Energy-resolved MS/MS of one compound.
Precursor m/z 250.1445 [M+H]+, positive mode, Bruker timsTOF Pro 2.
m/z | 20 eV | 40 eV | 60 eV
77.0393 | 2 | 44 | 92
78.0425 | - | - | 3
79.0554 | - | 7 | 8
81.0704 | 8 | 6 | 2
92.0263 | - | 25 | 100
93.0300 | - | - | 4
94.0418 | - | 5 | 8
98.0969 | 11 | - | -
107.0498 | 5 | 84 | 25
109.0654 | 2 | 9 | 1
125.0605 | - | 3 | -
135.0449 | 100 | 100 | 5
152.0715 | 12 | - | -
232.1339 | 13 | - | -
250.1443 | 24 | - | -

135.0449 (C8H7O2+) dominates at low energy and 92.0263 (C6H4O+) at high energy.
- Fragmentation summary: 232.1339 C14H18NO2+, 152.0715 C8H10NO2+, 135.0449 C8H7O2+, 107.0498 C7H7O+, 98.0969 C6H12N+, 92.0263 C6H4O+, 77.0393 C6H5+
- Write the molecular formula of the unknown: C14H19NO3
- Identify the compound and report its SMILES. c1(C(=O)NC2CCCC2CO)cccc(OC)c1
- Substance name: rac-N-[(1R,2S)-2-(hydroxymethyl)cyclopentyl]-3-methoxybenzamide
